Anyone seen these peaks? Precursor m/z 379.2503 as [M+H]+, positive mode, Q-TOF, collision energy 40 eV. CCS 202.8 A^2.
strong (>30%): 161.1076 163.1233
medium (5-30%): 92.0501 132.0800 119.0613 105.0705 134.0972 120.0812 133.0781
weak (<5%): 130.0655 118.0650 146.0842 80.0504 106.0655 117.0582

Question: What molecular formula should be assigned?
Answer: C23H30N4O
Question: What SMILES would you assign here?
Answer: Cc1ccccc1CN1CCN(C(=O)CN(Cc2ccccn2)C2CC2)CC1
